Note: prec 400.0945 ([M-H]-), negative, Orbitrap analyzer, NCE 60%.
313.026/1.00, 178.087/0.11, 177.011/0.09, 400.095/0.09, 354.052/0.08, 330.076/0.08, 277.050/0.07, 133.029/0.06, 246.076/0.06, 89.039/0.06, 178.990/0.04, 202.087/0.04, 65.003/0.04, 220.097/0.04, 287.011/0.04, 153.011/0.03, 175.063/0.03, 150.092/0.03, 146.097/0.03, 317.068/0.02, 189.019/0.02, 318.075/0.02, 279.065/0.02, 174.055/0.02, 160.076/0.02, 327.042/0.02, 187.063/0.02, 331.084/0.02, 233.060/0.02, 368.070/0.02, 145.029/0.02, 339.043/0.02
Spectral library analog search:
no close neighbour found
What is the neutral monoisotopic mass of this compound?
401.1030
Formula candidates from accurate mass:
C15H21ClN5O4P (-0.5 ppm), C9H22F3N5O5S2 (+0.8 ppm), C22H15N3O5 (+1.5 ppm), C13H25FN3O4PS2 (+2.4 ppm), C21H20ClNO5 (-3.1 ppm); 88 CHNOPSFCl formulas within 5 ppm
Candidate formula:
C21H20ClNO5
Class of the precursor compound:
Flavones
Structure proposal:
c12c(O)cc(O)c(C3CCN(C)C3CO)c1oc(-c1ccccc1Cl)cc2=O
Name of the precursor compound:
riviciclib
